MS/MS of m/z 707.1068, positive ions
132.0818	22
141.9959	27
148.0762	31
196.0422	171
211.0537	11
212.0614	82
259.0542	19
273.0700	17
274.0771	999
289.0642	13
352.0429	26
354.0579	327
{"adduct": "[2M+H]+", "formula": "C14H15N3O4S2", "groups": "aniline nitrogen, nitro, sulfonamide, benzene ring, thiophene", "smiles": "CC1Cc2cc(S(N)(=O)=O)ccc2N1Cc1csc([N+](=O)[O-])c1", "name": "2-methyl-1-[(5-nitrothiophen-3-yl)methyl]-2,3-dihydro-1H-indole-5-sulfonamide", "instrument": "Bruker timsTOF Pro 2", "collision_energy": "40 eV", "ccs": "239.8"}
